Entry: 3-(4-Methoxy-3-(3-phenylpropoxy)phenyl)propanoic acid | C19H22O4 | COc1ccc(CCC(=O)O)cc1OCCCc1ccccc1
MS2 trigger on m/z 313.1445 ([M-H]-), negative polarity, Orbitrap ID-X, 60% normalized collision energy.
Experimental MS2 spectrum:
136.052; 1000 | 121.028; 212 | 135.044; 122 | 134.036; 99 | 149.060; 30 | 108.021; 26
